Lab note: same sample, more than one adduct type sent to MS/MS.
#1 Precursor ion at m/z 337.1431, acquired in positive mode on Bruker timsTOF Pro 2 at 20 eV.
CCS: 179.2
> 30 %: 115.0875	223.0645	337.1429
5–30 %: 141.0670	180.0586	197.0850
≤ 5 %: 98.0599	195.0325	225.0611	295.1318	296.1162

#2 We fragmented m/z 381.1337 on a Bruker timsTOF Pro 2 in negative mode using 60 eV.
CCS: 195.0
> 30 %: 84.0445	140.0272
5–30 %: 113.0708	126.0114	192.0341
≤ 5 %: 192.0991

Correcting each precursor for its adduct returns 336.1358 from 337.1431 as [M+H]+; 336.1355 from 381.1337 as [M+HCOO]-.
{"formula": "C16H21ClN4O2", "fragments": "from the [M+HCOO]- precursor, 192.0341 C9H7ClN3-; 140.0272 C7H7ClN-; 126.0114 C6H5ClN-; 113.0708 C5H9N2O-; 84.0445 C4H6NO-", "smiles": "CC(=O)NC1CN(C(=O)NC2CCN(c3ccc(Cl)cc3)C2)C1", "name": "N-[1-(4-chlorophenyl)pyrrolidin-3-yl]-3-acetamidoazetidine-1-carboxamide"}
